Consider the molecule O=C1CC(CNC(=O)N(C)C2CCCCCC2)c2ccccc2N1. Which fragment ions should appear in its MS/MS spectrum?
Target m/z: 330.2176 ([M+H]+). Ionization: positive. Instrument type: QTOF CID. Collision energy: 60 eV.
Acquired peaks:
large [>30%] | 118.0657 [C8H8N+], 132.0813 [C9H10N+], 160.0763 [C10H10NO+]
medium [5-30%] | 142.0659 [C10H8N+], 115.0549 [C9H7+], 117.0582 [C8H7N+], 97.1015 [C7H13+], 91.0548 [C7H7+], 132.0450 [C8H6NO+]
small [<5%] | 130.0658 [C9H8N+], 159.0681 [C10H9NO+], 105.0706 [C8H9+], 131.0739 [C9H9N+], 143.0498 [C10H7O+], 69.0707 [C5H9+]
